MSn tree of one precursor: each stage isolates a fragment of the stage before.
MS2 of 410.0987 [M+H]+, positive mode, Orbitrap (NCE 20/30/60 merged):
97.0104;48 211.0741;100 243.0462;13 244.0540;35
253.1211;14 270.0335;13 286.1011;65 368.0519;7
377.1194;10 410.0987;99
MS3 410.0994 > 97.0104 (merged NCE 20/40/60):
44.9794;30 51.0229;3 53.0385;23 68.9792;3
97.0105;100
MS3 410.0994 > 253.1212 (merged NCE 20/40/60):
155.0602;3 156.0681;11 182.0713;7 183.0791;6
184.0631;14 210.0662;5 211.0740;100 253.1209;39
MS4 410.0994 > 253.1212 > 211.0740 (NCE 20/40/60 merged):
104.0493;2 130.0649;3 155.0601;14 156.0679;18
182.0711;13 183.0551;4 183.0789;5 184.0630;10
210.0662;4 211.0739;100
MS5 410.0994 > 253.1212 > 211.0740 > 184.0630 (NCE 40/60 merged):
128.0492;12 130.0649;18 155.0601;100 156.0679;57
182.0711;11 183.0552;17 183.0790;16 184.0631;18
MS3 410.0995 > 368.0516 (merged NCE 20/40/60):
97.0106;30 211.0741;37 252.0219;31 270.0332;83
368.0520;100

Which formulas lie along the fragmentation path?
C21H20N3O2S2+ -(C16H15N3O2S)-> C5H5S+
C21H20N3O2S2+ -(C3H6)-> C18H14N3O2S2+
formula	C21H19N3O2S2
smiles	CC(C)N1C(=O)c2cccnc2Sc2cc(NC(=O)Cc3ccsc3)ccc21
